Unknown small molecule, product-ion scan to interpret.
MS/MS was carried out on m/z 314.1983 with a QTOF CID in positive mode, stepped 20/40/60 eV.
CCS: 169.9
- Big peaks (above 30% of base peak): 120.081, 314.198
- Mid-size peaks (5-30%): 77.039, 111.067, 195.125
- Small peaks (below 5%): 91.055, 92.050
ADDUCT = [M+H]+
NEUTRAL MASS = 313.1903
PRECURSOR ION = C17H24N5O+
FRAGMENTS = 195.125 C9H15N4O+; 120.081 C8H10N+; 111.067 C4H7N4+
FORMULA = C17H23N5O
RDBE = 9
GROUPS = aniline nitrogen; pyridine; pyrimidine
SMILES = Cc1ccc(CCNc2nccc(NC3CCCOC3)n2)cn1
